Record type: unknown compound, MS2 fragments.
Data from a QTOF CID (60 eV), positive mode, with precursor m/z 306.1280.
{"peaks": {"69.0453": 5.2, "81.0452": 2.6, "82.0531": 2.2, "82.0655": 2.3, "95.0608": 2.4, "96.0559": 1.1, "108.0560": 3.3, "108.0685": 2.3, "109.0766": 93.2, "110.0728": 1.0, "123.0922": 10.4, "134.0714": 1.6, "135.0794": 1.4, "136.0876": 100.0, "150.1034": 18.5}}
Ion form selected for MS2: [M+H]+. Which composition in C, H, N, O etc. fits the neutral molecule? C15H19N3O2S. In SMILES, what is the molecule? n1cc(NS(=O)(=O)c2cccc(C)c2)cnc1C(C)(C)C.
